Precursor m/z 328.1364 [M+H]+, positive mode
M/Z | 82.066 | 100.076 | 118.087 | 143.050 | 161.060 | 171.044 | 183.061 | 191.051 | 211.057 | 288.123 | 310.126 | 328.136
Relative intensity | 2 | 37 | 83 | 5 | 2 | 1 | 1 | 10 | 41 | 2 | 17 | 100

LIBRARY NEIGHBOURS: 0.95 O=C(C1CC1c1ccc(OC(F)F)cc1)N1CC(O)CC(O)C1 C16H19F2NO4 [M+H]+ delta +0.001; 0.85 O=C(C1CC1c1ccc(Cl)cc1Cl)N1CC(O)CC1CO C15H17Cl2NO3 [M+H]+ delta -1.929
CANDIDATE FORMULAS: C16H19F2NO4 (+2.8 ppm), C19H18FNO3 (+6.3 ppm), C11H19F6NO3 (+6.8 ppm); 46 CHNOPSFCl formulas within 10 ppm
FORMULA: C16H19F2NO4
FRAGMENTS: 211.057 C11H9F2O2+; 118.087 C5H12NO2+; 100.076 C5H10NO+
GROUPS: amide; alcohol; benzene ring; pyrrolidine
NAME: (3S,5S)-1-[(1RS,2RS)-2-[4-(difluoromethoxy)phenyl]cyclopropanecarbonyl]-5-(hydroxymethyl)pyrrolidin-3-ol
SMILES: O=C(C1CC1c1ccc(OC(F)F)cc1)N1CC(O)CC1CO
INSTRUMENT: Bruker timsTOF Pro 2
COLLISION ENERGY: 20 eV
